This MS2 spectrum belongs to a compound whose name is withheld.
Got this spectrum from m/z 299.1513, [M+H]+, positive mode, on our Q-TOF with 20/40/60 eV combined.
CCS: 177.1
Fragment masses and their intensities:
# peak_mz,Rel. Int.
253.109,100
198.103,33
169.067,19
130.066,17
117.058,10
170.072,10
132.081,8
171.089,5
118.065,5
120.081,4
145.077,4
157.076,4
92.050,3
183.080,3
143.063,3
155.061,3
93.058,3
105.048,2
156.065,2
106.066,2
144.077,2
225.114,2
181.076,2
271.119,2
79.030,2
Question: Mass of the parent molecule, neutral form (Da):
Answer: 298.1430
Question: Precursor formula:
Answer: C16H19N4O2+
Question: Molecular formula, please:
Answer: C16H18N4O2
Question: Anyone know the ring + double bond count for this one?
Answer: 10
Question: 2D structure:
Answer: CCOC(=O)c1cnc(N2CCC(c3ccncc3)C2)cn1
